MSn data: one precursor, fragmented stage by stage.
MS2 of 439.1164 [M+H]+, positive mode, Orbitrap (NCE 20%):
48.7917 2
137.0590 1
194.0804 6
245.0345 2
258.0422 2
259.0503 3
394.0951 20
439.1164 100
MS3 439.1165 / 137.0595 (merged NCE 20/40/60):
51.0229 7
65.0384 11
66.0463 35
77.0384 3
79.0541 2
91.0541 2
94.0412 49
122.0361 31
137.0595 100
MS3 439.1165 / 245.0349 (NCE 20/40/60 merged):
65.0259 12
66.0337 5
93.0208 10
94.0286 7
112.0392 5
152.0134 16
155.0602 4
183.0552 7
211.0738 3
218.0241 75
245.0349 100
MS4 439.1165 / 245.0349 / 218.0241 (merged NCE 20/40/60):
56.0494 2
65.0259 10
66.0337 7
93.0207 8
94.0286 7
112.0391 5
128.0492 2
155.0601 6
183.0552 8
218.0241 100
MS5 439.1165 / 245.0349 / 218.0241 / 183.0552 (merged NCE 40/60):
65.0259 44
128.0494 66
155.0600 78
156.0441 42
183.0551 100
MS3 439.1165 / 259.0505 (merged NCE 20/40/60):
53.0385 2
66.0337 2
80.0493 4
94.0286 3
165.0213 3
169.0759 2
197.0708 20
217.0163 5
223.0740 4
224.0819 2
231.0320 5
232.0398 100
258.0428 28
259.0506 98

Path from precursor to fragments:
C22H20ClN4O4+, minus C14H11ClN4O2 gives C8H9O2+
Question: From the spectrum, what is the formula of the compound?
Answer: C22H19ClN4O4
Question: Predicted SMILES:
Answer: COc1cc(CNc2ccc(Cl)c(-c3nc4ncccc4o3)c2)ccc1OCC(N)=O
